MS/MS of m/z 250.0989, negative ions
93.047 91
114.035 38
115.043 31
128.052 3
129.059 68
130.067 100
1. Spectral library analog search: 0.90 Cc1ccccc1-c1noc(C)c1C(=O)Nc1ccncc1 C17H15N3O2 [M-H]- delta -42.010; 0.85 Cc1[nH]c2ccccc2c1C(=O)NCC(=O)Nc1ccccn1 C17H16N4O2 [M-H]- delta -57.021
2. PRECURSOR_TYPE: [M-H]-
3. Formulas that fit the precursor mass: C15H13N3O (+1.3 ppm), C7H17N5O3S (+3.8 ppm), C13H18NO2P (-5.3 ppm), C8H10FN9 (+7.4 ppm); 12 CHNOPSFCl formulas within 10 ppm
4. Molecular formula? C15H13N3O
5. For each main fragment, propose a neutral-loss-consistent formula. 130.067 C9H8N-, 129.059 C9H7N-, 115.043 C8H5N-, 114.035 C8H4N-, 93.047 C5H5N2-
6. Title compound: 6-methyl-N-(pyridin-4-yl)-1H-indole-2-carboxamide
7. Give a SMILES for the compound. Cc1ccc2cc(C(=O)Nc3ccncc3)[nH]c2c1
8. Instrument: Bruker timsTOF Pro 2
9. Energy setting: 60 eV
10. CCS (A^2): 159.5
